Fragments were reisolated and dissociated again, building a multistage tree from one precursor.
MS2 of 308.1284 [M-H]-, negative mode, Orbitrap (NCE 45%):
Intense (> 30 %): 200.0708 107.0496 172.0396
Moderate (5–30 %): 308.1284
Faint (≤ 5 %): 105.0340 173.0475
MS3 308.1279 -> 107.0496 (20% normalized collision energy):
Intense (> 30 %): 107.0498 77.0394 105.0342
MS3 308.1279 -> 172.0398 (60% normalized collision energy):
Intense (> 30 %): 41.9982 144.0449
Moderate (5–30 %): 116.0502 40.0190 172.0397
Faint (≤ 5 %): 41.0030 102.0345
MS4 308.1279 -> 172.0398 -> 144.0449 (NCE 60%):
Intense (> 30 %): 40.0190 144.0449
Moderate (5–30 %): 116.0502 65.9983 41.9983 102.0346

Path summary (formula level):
C19H18NO3- -(C12H11NO2)-> C7H7O-
C19H18NO3- -(C9H12O)-> C10H6NO2- -(CO)-> C9H6NO-
Question: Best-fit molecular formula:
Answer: C19H19NO3
Question: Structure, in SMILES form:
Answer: c1cccc2c(=O)c(CCCOCc3ccccc3)c(O)[nH]c12
